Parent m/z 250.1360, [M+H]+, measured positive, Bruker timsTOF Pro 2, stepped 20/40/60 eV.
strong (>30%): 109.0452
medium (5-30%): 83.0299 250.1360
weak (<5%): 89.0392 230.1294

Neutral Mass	249.1277
Candidate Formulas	C10H17F2N3O2 (-0.6 ppm), C13H16FN3O (+3.9 ppm), C8H16F5N3 (+9.2 ppm); 9 CHNOPSFCl formulas within 10 ppm
Formula	C13H16FN3O
Fragments	109.0452 C7H6F+
Smiles	CC(C)(C)c1nnc(NCc2ccc(F)cc2)o1
